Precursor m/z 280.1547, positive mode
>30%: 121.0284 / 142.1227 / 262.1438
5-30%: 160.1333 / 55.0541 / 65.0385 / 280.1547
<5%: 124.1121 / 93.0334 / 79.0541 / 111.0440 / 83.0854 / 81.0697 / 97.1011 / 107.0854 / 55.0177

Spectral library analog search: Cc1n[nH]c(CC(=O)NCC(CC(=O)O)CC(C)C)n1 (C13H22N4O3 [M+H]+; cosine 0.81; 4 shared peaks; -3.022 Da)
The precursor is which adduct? [M+H]+
Elemental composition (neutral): C15H21NO4
Compound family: Benzoic acids and derivatives
Suggested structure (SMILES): O=C(O)CCCCCCCNC(=O)c1ccccc1O
What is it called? Salcaprozic acid
Instrument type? Orbitrap ID-X
Energy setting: merged NCE 15/20/60
